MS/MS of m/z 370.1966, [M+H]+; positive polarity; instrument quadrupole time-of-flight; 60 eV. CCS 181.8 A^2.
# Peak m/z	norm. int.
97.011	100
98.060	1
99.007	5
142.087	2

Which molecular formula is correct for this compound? C18H28FN3O2S
functional_groups: lactam; alcohol; tertiary amine; pyrrolidine; thiophene
Write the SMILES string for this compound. CN(CC(O)CN1CCCC1=O)CC1CC(F)CN1Cc1cccs1
